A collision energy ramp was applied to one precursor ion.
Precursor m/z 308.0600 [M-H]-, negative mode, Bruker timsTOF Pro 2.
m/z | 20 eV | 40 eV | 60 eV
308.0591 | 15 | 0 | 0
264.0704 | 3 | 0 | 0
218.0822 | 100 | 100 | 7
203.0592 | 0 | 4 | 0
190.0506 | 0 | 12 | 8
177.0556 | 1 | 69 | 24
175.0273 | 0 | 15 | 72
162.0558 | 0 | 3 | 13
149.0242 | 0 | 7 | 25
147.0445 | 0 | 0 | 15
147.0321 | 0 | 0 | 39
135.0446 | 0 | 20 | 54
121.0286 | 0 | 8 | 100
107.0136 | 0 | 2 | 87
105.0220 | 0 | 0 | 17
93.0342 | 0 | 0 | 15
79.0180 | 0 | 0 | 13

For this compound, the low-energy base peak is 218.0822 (C12H12NO3-) and the high-energy base peak is 121.0286 (C7H5O2-).
Candidate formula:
C14H15NO5S
Structure, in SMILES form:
O=C(NC1(C(=O)O)CCSC1)c1ccc2c(c1)OCCO2
